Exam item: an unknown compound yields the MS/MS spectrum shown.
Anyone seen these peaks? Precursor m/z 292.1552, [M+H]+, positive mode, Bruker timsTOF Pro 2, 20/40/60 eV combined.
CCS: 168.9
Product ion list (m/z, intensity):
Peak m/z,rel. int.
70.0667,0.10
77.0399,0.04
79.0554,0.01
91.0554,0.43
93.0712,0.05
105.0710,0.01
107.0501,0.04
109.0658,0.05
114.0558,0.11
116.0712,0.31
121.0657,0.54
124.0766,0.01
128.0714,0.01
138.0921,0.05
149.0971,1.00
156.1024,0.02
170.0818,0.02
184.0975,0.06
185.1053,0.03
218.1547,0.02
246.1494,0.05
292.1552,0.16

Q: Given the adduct [M+H]+, what is the neutral mass? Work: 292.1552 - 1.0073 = 291.1479 Da.
10 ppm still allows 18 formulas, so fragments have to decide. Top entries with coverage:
C16H21NO4 +3.0 ppm, 97%
C10H22N5O3P +6.5 ppm, 97%
C9H18FN7O3 +8.3 ppm, 97%
Equal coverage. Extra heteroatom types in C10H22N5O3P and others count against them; C16H21NO4 stands (+3.0 ppm, RDBE 7).
Product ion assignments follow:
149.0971 C10H13O+, loss of C6H9NO3
121.0657 C8H9O+, loss of C8H13NO3
116.0712 C5H10NO2+, loss of C11H12O2
114.0558 C5H8NO2+, loss of C11H14O2
91.0554 C7H7+, loss of C9H15NO4
Here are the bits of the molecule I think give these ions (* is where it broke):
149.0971 *C(CC)Oc1cccc(C)c1
121.0657 *C(*)Oc1cccc(C)c1
116.0712 *N1CCCC1C(=O)O
114.0558 *N1CCCC1C(=O)O
This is 1-[2-(3-methylphenoxy)butanoyl]pyrrolidine-2-carboxylic acid (C16H21NO4): CCC(Oc1cccc(C)c1)C(=O)N1CCCC1C(=O)O
